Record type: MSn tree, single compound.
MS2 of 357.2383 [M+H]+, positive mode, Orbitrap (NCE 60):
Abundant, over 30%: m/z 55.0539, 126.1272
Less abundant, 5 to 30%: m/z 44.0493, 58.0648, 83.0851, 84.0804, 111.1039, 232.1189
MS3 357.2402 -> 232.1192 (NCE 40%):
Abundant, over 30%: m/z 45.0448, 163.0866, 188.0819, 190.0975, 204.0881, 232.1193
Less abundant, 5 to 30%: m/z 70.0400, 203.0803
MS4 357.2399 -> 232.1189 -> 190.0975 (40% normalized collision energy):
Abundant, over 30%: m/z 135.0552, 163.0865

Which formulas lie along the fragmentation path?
C19H29N6O+ -(C8H15N)-> C11H14N5O+ -(CH2N2)-> C10H12N3O+
What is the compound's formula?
C19H28N6O
Structure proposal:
CCOc1ccc(Nc2nc(N)nc(CN3CC(C)CC(C)C3)n2)cc1
